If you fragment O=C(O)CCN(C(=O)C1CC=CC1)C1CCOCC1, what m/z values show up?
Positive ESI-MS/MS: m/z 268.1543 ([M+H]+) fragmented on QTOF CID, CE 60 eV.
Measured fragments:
65.0390: 24 C5H5+ / 67.0551: 100 C5H7+ / 70.0656: 15 C4H8N+ / 77.0384: 9 C6H5+ / 84.0449: 7 C4H6NO+ / 84.0811: 2 C5H10N+ / 85.0657: 2 C5H9O+ / 91.0558: 4
CCS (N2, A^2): 161.0
